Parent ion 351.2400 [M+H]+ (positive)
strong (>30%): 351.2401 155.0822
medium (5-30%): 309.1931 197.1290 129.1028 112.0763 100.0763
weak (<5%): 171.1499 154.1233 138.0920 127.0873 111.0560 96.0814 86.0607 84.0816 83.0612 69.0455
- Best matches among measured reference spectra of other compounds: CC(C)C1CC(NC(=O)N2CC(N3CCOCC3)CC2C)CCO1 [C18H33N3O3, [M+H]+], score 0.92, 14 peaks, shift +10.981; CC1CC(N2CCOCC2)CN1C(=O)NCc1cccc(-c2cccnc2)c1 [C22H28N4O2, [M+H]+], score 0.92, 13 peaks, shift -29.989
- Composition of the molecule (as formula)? C18H30N4O3
- Identify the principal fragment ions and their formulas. 155.0822 C7H11N2O2+, 129.1028 C6H13N2O+, 112.0763 C6H10NO+
- Structure, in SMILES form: Cc1noc(C)c1C(C)CNC(=O)N1CC(N2CCOCC2)CC1C
- Instrument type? Bruker timsTOF Pro 2
- Which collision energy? stepped 20/40/60 eV
- Collision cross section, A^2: 173.8
